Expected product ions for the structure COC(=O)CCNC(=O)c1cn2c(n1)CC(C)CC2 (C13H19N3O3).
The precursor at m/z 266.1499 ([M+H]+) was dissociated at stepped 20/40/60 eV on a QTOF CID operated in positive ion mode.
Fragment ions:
163.087 = 1000
266.150 = 215
121.040 = 179
107.024 = 70
234.124 = 56
192.113 = 33
93.045 = 30
135.055 = 29
180.113 = 26
248.139 = 26
